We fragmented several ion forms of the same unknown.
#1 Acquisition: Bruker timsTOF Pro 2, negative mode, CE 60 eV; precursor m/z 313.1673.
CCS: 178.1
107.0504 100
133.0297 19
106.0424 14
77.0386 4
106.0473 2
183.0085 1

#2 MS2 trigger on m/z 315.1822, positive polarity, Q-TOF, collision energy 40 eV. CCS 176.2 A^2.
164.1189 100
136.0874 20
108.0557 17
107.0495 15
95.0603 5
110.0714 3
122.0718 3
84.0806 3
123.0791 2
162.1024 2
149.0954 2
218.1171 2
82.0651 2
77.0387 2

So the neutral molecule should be 314.1746 from 313.1673 as [M-H]-, 314.1749 from 315.1822 as [M+H]+.
Molecular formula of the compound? C17H22N4O2. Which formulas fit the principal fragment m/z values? from the [M-H]- precursor, 133.0297 C8H5O2-, 107.0504 C7H7O-, 106.0424 C5H4N3-, 77.0386 C6H5-. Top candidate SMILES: Cn1cc(N2CCCC(NC(=O)Cc3ccccc3O)C2)cn1.
